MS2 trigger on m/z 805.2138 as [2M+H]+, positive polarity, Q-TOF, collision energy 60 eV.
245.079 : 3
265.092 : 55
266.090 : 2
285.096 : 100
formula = C18H13F3N6O2
fragments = 285.096 C12H12F3N4O+
smiles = N#Cc1ccc(C(=O)N2CCC(c3nc(-c4ccccn4)no3)(C(F)(F)F)C2)[nH]1
